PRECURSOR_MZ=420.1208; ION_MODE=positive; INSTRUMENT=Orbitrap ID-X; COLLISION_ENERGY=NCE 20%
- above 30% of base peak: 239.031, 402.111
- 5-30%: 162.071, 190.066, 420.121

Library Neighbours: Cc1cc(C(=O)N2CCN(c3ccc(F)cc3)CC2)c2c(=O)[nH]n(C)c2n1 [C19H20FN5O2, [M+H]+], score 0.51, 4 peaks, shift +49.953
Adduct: [M+H]+
Candidate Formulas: C20H22FN3O2S2 (-0.5 ppm), C11H22F5N3O6S (-3.4 ppm), C14H19ClFN7O5 (+3.6 ppm), C19H21N3O6S (-3.8 ppm), C11H23ClFN7O5S (-4.5 ppm); 97 CHNOPSFCl formulas within 5 ppm
Formula: C20H22FN3O2S2
Precursor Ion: C20H23FN3O2S2+
Fragments: 402.111 C20H21FN3OS2+; 239.031 C10H11N2OS2+; 162.071 C10H9FN+
Smiles: CCN(CC)c1nc2sc(C(=O)N3CCC(O)(c4ccc(F)cc4)C3)cc2s1
